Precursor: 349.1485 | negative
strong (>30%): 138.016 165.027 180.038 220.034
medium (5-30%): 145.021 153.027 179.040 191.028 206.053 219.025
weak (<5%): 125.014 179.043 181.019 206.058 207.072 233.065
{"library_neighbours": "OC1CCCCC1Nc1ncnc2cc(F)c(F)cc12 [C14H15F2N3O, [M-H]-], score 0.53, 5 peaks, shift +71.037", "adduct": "[M-H]-", "candidate_formulas": "C17H20F2N4O2 (+1.0 ppm), C14H27ClN4O2S (+4.1 ppm), C16H25ClF2N2O2 (-4.2 ppm), C12H18F4N8 (-9.4 ppm); 60 CHNOPSFCl formulas within 10 ppm", "formula": "C17H20F2N4O2", "name": "2-[(6,7-difluoroquinoxalin-2-yl)amino]-3-methyl-1-(morpholin-4-yl)butan-1-one", "smiles": "CC(C)C(Nc1cnc2cc(F)c(F)cc2n1)C(=O)N1CCOCC1", "instrument": "Bruker timsTOF Pro 2", "collision_energy": "60 eV", "ccs": "179.3"}
